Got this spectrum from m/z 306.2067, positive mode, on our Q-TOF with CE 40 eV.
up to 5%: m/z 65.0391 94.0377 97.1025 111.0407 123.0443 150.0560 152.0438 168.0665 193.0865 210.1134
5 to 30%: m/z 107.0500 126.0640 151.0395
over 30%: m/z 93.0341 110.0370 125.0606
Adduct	[M+H]+
Neutral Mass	305.1991
Precursor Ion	C18H28NO3+
Formula	C18H27NO3
Smiles	CCCOc1ccc(C(=O)NC2CCCCCC2)cc1OC
